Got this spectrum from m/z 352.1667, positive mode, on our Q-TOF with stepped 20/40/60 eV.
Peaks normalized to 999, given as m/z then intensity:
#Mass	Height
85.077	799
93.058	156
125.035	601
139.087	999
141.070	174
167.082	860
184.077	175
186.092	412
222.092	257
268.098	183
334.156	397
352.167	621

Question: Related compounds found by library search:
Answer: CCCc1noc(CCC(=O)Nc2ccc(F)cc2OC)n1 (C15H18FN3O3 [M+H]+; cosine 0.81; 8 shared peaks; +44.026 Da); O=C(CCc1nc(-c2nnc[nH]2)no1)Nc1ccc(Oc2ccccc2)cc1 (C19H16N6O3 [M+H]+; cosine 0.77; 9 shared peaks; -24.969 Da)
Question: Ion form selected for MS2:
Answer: [M+H]+
Question: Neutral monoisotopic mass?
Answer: 351.1583
Question: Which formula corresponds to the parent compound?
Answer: C20H21N3O3
Question: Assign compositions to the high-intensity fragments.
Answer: 186.092 C12H12NO+, 167.082 C8H11N2O2+, 139.087 C7H11N2O+, 125.035 C5H5N2O2+, 85.077 C4H9N2+
Question: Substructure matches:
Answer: amide; benzene ring
Question: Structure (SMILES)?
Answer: CCCc1noc(CCC(=O)Nc2ccc(Oc3ccccc3)cc2)n1
